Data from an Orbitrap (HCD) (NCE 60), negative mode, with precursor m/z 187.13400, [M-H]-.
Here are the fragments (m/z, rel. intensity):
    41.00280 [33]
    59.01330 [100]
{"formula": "C10H20O3", "precursor_ion": "C10H19O3-", "diagnostic_ions": "59.01330 = acetate or sugar cross-ring ion", "np_class": "Fatty acids; Fatty Acids and Conjugates", "smiles": "CCCCCCCC(O)CC(=O)O", "name": "3-hydroxydecanoic acid", "reported_from": "Apis mellifera"}
